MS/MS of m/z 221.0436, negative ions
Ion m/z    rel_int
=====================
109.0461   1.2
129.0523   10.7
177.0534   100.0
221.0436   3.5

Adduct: [M-H]-
Formula: C9H9F3O3
Rdbe: 4
Name: 2-(propan-2-yl)-4-(trifluoromethyl)furan-3-carboxylic acid
Smiles: CC(C)c1occ(C(F)(F)F)c1C(=O)O
Instrument: Orbitrap ID-X
Collision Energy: NCE 15
